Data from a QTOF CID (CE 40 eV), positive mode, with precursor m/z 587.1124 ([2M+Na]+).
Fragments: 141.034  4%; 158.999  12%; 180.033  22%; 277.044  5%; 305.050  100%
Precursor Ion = C22H28N8NaO2S4+
Fragments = 305.050 C11H14N4NaOS2+; 141.034 C5H10NaOS+
Formula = C11H14N4OS2
Rdbe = 7
Smiles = c1csc(Cn2nnnc2SCC2CCCO2)c1
Name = 5-{[(oxolan-2-yl)methyl]sulfanyl}-1-[(thiophen-2-yl)methyl]-1H-1,2,3,4-tetrazole
